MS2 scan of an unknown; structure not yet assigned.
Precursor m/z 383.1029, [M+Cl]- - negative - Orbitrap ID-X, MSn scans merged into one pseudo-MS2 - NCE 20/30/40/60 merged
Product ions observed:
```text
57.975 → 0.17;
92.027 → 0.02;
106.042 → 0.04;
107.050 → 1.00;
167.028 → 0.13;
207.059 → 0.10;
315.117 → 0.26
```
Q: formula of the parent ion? C18H16ClN6O2-
Which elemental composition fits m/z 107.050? C7H7O-
Neutral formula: C18H16N6O2
Degrees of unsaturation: 14
Write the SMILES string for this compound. CC(NC(=O)c1ccccc1)c1nc(-c2ccc3c(c2)nnn3C)no1
